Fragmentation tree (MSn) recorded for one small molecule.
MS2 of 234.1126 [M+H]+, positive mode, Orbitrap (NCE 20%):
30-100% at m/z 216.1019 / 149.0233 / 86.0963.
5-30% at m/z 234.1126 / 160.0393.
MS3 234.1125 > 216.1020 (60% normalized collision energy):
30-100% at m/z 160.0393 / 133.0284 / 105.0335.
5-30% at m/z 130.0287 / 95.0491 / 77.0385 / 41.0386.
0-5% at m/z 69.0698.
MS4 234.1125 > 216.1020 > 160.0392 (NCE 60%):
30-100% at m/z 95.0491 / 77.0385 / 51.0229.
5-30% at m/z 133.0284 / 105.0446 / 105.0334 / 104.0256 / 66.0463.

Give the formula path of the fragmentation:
C13H16NO3+ -(H2O)-> C13H14NO2+ -(C4H8)-> C9H6NO2+
Q: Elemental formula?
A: C13H15NO3
Q: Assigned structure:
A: O=C(O)c1ccccc1C(=O)N1CCCCC1
